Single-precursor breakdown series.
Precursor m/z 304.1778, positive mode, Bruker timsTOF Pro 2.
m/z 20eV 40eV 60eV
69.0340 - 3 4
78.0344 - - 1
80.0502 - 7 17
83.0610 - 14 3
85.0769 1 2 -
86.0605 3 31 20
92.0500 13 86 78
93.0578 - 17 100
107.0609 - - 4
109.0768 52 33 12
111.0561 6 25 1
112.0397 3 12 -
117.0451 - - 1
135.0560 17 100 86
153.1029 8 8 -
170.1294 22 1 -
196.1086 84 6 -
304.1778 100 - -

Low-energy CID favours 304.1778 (C15H22N5O2+), whereas high-energy CID favours 93.0578 (C6H7N+).
{"adduct": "[M+H]+", "fragments": "196.1086 C9H14N3O2+, 170.1294 C8H16N3O+, 135.0560 C7H7N2O+, 111.0561 C5H7N2O+, 109.0768 C6H9N2+, 93.0578 C6H7N+, 92.0500 C6H6N+, 86.0605 C4H8NO+", "formula": "C15H21N5O2", "smiles": "c1(C(C)C)noc(CCCNC(=O)NCc2cccnc2)n1"}
